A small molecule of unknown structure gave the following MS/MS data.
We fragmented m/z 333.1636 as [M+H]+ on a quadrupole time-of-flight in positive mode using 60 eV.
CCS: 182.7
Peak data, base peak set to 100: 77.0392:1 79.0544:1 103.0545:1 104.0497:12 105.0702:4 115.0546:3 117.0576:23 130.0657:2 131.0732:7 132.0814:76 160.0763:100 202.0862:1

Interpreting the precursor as [M+H]+ gives M = 333.1636 - 1.0073, i.e. 332.1563 Da.
Accurate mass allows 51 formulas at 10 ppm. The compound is C18H24N2O2S (+1.4 ppm, 8 rings plus double bonds).
Interpretation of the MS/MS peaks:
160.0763 C10H10NO+, loss of C8H15NOS
132.0814 C9H10N+, loss of C9H15NO2S
131.0732 C9H9N+, loss of C9H16NO2S
117.0576 C8H7N+, loss of C10H18NO2S
105.0702 C8H9+, loss of C10H16N2O2S
104.0497 C7H6N+, loss of C11H19NO2S
Note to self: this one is c12cc(C(=O)N3CCSC(C)C3C)ccc1N(C(C)=O)CCC2, C18H24N2O2S.
Positional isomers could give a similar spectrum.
